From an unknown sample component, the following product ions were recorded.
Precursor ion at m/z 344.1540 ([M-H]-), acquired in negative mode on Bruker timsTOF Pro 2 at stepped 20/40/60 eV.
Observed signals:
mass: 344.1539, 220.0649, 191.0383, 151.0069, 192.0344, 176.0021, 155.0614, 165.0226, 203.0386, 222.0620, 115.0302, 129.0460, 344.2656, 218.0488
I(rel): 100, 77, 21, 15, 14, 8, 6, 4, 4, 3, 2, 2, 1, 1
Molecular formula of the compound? C19H24ClN3O
Canonical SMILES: CC1CCCC(C(=O)N2CCCC2c2nc3cc(Cl)ccc3[nH]2)C1
